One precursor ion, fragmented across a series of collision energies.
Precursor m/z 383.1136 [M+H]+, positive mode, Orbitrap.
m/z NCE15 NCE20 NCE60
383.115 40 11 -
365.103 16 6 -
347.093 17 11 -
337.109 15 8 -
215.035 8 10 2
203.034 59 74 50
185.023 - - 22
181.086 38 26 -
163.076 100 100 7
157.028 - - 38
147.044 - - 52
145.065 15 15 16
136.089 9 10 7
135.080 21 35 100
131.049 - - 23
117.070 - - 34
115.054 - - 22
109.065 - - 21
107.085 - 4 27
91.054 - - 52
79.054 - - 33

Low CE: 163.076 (C10H11O2+) most intense. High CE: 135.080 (C9H11O+) most intense.
Fragments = 365.103 C21H17O6+, 347.093 C21H15O5+, 337.109 C20H17O5+, 215.035 C12H7O4+, 203.034 C11H7O4+, 185.023 C11H5O3+, 181.086 C10H13O3+, 163.076 C10H11O2+
Formula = C21H18O7
Name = 2',3'-Epoxyindicolactone
Smiles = CC1=CC(CC2(C)OC2COc2c3occc3cc3ccc(=O)oc23)OC1=O
